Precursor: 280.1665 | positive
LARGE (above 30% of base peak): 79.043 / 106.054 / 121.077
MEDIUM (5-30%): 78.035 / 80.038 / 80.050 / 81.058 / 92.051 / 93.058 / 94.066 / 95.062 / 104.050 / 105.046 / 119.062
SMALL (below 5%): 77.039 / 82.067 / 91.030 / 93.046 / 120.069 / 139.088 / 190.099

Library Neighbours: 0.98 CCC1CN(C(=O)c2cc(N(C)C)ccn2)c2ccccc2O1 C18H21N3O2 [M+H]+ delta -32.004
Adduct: [M+H]+
Candidate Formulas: C14H21N3O3 (+3.3 ppm), C9H22ClN7O (+6.4 ppm), C14H21F4N (-6.4 ppm), C14H24ClF2N (+9.6 ppm); 12 CHNOPSFCl formulas within 10 ppm
Formula: C14H21N3O3
Fragments: 121.077 C7H9N2+, 106.054 C6H6N2+, 105.046 C6H5N2+, 94.066 C6H8N+, 93.058 C6H7N+, 81.058 C5H7N+, 80.050 C5H6N+, 79.043 C5H5N+
Name: [(2S,4R)-1-[4-(dimethylamino)pyridine-2-carbonyl]-4-methoxypyrrolidin-2-yl]methanol
Smiles: COC1CC(CO)N(C(=O)c2cc(N(C)C)ccn2)C1
Instrument: Bruker timsTOF Pro 2
Collision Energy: 60 eV
Ccs: 165.0
